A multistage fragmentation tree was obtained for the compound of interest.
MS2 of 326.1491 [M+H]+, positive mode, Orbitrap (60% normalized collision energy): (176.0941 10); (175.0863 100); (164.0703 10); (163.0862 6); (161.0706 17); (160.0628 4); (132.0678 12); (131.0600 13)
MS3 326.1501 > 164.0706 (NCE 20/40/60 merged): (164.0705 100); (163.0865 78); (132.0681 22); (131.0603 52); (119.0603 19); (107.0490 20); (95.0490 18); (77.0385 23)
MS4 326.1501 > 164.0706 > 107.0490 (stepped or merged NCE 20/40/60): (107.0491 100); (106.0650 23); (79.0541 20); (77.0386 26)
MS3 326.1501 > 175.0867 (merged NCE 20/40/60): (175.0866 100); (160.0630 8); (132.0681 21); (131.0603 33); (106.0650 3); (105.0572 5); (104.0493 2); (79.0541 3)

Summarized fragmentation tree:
C18H20N3O3+ -(C9H10N2O)-> C9H10NO2+ -(C2H3NO)-> C7H7O+
C18H20N3O3+ -(C8H9NO2)-> C10H11N2O+
1. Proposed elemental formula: C18H19N3O3
2. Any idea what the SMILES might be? c1cc2c(cc1CNc1cc(C(=O)O)ccc1C)n(C)c(=O)n2C
3. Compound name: 3-{[(1,3-dimethyl-2-oxo-2,3-dihydro-1H-benzimidazol-5-yl)methyl]amino}-4-methylbenzoic acid
